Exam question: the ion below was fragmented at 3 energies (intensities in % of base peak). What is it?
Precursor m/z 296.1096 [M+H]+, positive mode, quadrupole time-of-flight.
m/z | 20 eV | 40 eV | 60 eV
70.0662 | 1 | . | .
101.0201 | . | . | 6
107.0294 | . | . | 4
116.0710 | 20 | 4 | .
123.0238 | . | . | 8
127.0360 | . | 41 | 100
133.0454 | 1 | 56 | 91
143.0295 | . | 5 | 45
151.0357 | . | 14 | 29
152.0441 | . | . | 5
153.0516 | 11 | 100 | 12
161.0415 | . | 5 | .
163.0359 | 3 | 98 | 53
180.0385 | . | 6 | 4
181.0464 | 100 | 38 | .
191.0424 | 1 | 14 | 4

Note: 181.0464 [C10H7F2O+] is the top peak at low CE, replaced by 127.0360 [C7H5F2+] once the energy is high.
For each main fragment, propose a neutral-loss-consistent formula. 181.0464 C10H7F2O+, 163.0359 C10H5F2+, 153.0516 C9H7F2+, 151.0357 C9H5F2+, 143.0295 C10H4F+, 127.0360 C7H5F2+, 116.0710 C5H10NO2+. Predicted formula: C15H15F2NO3. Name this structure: 2-{N-cyclopropyl-1-[2-(2,4-difluorophenyl)cyclopropyl]formamido}acetic acid. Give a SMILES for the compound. O=C(O)CN(C(=O)C1CC1c1ccc(F)cc1F)C1CC1.
